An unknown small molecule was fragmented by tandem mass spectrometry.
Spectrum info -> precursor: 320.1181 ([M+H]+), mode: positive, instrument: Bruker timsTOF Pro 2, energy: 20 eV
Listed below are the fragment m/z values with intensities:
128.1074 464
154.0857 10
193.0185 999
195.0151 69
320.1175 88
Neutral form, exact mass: 319.1103. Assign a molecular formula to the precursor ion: C14H18N5O2S+. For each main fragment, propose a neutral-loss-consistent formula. 193.0185 C7H5N4OS+; 128.1074 C7H14NO+. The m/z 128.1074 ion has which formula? C7H14NO+. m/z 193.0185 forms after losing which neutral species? C7H13NO. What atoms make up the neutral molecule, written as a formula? C14H17N5O2S. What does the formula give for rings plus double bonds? 9. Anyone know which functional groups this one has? alcohol; urea; piperidine; pyrrolidine; pyrazole; thiazole. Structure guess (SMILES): O=C(Nc1c[nH]nc1-c1nccs1)N1C2CCC1CC(O)C2.
